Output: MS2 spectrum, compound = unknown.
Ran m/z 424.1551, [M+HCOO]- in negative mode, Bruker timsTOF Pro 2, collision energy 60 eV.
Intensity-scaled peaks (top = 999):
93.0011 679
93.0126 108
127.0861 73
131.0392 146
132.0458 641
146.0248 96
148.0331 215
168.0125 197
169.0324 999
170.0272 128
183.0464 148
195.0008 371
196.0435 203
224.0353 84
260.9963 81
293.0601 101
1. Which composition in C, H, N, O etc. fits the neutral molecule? C18H25N3O4S
2. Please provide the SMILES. CCS(=O)(=O)c1cccc(CNC(=O)NC2CCN(C3CCC3)C2=O)c1
3. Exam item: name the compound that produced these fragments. 3-(1-cyclobutyl-2-oxopyrrolidin-3-yl)-1-{[3-(ethanesulfonyl)phenyl]methyl}urea
